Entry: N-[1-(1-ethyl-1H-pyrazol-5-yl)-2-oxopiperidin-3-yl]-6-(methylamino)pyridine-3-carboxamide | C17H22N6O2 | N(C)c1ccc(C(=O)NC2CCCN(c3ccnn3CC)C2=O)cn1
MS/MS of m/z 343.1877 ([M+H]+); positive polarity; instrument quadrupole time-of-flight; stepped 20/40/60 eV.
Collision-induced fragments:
>30%: 135.0560 [C7H7N2O+]. 5-30%: 80.0503 [C5H6N+]; 107.0611 [C6H7N2+]; 136.0751; 164.1190 [C9H14N3+]; 343.1889 [C17H23N6O2+]. <5%: 96.0564 [C4H6N3+]; 137.0940; 138.1027 [C7H12N3+].
Collision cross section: 184.2
